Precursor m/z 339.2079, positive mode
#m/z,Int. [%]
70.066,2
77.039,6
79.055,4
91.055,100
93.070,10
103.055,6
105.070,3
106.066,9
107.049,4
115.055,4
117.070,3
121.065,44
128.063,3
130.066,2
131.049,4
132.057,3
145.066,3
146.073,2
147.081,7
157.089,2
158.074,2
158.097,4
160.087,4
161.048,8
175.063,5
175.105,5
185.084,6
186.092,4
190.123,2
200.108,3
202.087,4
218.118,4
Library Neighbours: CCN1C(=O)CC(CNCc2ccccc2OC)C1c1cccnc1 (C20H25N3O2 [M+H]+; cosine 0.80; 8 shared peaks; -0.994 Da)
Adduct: [M+H]+
Neutral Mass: 338.1994
Formula: C21H26N2O2
Fragments: 121.065 C8H9O+; 93.070 C7H9+; 91.055 C7H7+
Smiles: COc1ccccc1CC1CCCN1C(=O)CC(N)c1ccccc1
Instrument: Bruker timsTOF Pro 2
Collision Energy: 60 eV
Ccs: 178.6
